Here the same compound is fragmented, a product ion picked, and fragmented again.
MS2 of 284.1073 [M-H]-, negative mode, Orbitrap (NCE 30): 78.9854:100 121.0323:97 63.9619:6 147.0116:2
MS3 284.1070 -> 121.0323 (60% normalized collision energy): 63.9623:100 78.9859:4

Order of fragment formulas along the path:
C12H18N3O3S- -(C8H9N3O)-> C4H9O2S-
1. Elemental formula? C12H19N3O3S
2. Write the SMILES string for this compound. CC(C)S(=O)(=O)CC(=O)Nc1c2c(nn1C)CCC2
